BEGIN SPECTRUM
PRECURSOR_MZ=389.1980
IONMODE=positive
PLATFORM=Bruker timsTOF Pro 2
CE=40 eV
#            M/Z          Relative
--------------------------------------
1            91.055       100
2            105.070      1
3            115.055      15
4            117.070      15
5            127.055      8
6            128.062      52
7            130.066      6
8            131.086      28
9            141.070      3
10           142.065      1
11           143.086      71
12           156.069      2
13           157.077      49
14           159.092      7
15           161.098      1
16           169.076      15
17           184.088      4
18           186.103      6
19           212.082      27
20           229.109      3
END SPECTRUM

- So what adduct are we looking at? [M+H]+
- State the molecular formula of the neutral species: C23H24N4O2
- Give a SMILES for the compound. O=C(NC(c1ccccc1)C1CCOC1)N1Cc2cnn(-c3ccccc3)c2C1
